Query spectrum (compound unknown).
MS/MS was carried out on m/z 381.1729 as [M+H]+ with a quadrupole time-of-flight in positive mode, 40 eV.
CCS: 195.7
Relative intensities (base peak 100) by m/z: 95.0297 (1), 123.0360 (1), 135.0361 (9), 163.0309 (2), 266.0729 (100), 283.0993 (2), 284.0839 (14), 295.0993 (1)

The [M+H]+ assignment implies a neutral mass of 381.1729 - 1.0073 = 380.1656 Da.
Formula: C21H21FN4O2, +2.0 ppm, RDBE 13 (one of 94 candidates at 10 ppm).
Fragments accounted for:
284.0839 C15H11FN3O2+, loss of C6H11N
266.0729 C15H9FN3O+, loss of C6H13NO
Structure: CC(C)(O)C1CN(C(=O)c2nc(-c3ccccc3)n(-c3ccc(F)cc3)n2)C1 (C21H21FN4O2).
